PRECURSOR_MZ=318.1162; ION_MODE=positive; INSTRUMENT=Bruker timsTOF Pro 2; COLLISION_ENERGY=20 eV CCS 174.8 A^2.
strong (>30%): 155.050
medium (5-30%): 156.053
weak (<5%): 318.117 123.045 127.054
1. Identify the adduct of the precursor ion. [M+H]+
2. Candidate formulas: C17H19NO3S (+1.1 ppm), C10H25ClN3O2PS (-1.4 ppm), C17H17ClFN3 (-1.8 ppm); 48 CHNOPSFCl formulas within 10 ppm
3. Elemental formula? C17H19NO3S
4. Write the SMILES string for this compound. c12ccccc1cc(C(=O)N1CCS(=O)(=O)C(C)C1C)cc2
